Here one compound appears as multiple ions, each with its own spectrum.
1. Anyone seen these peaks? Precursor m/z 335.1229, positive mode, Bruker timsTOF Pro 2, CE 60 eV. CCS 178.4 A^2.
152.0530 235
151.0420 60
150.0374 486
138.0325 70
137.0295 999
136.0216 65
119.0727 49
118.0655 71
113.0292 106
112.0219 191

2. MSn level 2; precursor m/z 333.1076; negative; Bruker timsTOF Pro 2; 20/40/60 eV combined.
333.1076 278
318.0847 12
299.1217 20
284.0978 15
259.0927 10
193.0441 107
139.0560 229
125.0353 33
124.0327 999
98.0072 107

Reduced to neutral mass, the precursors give 334.1156 from 335.1229 as [M+H]+, 334.1149 from 333.1076 as [M-H]-.
FORMULA	C17H19FN2O2S
FRAGMENTS	from the [M+H]+ precursor, 152.0530 C8H10NS+; 150.0374 C8H8NS+; 137.0295 C7H7NS+; 113.0292 C5H7NS+; 112.0219 C5H6NS+
SMILES	COc1ccc(CC(=O)NC(c2nc(C)cs2)C2CC2)cc1F
NAME	N-[cyclopropyl(4-methyl-1,3-thiazol-2-yl)methyl]-2-(3-fluoro-4-methoxyphenyl)acetamide
